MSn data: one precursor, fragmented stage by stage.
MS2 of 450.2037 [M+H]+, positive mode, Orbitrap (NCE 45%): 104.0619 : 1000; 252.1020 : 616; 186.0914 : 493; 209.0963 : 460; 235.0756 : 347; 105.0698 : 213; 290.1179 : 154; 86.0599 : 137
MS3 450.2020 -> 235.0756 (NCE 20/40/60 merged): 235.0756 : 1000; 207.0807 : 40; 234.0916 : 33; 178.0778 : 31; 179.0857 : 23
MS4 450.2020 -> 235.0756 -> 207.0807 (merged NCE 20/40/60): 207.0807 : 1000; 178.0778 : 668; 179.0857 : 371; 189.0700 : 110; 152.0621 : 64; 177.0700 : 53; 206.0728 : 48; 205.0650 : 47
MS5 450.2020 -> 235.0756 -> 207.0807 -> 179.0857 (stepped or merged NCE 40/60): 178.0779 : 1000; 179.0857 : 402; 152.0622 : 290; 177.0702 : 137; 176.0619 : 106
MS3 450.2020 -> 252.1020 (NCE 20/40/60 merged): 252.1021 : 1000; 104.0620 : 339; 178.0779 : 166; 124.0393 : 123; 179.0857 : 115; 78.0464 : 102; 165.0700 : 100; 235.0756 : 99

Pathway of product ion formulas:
C25H28N3O5+ -(C9H17N3O3)-> C16H11O2+ -(CO)-> C15H11O+ -(CO)-> C14H11+
C25H28N3O5+ -(C9H14N2O3)-> C16H14NO2+
Formula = C25H27N3O5
Class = Isoindoles and derivatives
Smiles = O=C1CCC(N2Cc3c(OCc4ccc(CN5CCOCC5)cc4)cccc3C2=O)C(=O)N1
Name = Iberdomide
